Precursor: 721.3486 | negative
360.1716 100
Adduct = [2M-H]-
Formula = C22H23N3O2
Fragments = 360.1716 C22H22N3O2-
Instrument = Bruker timsTOF Pro 2
Collision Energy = stepped 20/40/60 eV
Ccs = 274.4
